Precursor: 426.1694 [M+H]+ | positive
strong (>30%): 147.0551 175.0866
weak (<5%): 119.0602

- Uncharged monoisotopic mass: 425.1619
- Which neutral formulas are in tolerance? C22H24ClN5O2 (+0.6 ppm), C12H30ClF2N7OS2 (+2.7 ppm), C12H24FN9O5S (+3.8 ppm), C14H28ClF4N5OS (-4.2 ppm), C16H26ClF2N5O4 (-4.7 ppm); 81 CHNOPSFCl formulas within 5 ppm
- Suggest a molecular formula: C22H24ClN5O2
- Main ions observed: 175.0866 C10H11N2O+; 147.0551 C8H7N2O+; 119.0602 C7H7N2+
- Which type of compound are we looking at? Organoheterocyclic compounds / Benzimidazoles
- What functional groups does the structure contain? tertiary amine; benzene ring; piperidine; imidazole; aryl chloride
- Annotated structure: O=c1[nH]c2ccccc2n1CCCN1CCC(n2c(=O)[nH]c3cc(Cl)ccc32)CC1
- Identify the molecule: domperidone
- Instrument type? Orbitrap ID-X
- Collision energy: 45% (normalized)
